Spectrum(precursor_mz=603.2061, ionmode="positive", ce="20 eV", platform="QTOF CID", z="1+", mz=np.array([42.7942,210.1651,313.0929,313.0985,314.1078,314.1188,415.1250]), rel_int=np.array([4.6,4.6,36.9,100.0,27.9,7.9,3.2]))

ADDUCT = [2M+Na]+
FORMULA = C15H18N2O2S
